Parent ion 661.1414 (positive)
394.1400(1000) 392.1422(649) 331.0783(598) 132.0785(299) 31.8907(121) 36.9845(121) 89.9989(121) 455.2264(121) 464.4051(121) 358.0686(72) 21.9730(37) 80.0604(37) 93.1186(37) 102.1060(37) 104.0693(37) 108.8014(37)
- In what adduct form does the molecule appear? [2M+H]+
- What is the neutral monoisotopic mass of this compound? 330.0674
- Which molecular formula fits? C16H14N2O4S
- What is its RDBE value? 11
- Structure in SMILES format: NC(=O)c1ccc(C(=O)N2Cc3ccccc3CC2C(=O)O)s1
- Instrument: Bruker timsTOF Pro 2
- Collision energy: 20 eV
- Collision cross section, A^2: 237.8
